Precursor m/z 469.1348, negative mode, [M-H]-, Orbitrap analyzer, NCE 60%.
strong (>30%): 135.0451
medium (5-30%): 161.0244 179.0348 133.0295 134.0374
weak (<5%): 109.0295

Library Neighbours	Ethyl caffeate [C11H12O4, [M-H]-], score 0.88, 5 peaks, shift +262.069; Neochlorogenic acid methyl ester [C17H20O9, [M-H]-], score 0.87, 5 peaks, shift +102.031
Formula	C21H26O12
Diagnostic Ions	179.0348 = caffeate
Smiles	O=C(C=Cc1ccc(O)c(O)c1)OC1C(O)C=CC(OC2OC(CO)C(O)C(O)C2O)C1O
